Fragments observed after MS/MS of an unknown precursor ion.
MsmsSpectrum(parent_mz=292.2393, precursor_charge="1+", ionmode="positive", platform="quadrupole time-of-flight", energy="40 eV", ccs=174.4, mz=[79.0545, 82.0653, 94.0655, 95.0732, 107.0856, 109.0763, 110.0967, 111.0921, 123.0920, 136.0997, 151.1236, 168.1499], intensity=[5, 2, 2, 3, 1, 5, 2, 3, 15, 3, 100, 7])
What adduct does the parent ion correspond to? [M+H]+. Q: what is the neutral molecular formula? C17H29N3O. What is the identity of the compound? 3-cyclopentyl-N-[1-(1,3,5-trimethyl-1H-pyrazol-4-yl)propan-2-yl]propanamide. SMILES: Cc1nn(C)c(C)c1CC(C)NC(=O)CCC1CCCC1.
